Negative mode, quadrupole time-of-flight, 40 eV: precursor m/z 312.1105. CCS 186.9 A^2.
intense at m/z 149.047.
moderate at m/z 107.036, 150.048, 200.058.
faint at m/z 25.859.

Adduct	[M-H]-
Neutral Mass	313.1175
Candidate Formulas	C15H15N5O3 (+0.9 ppm), C7H16F5N5O3 (+1.4 ppm), C8H21ClN7O2P (-1.6 ppm), C9H20ClN5O5 (+7.9 ppm), C13H14F3N5O (+8.7 ppm); 35 CHNOPSFCl formulas within 10 ppm
Formula	C15H15N5O3
Fragments	149.047 C6H5N4O-, 107.036 C4H3N4-
Name	ethyl N-[3-({5-methyl-[1,2,4]triazolo[1,5-a]pyrimidin-7-yl}oxy)phenyl]carbamate
Smiles	CCOC(=O)Nc1cccc(Oc2cc(C)nc3ncnn23)c1
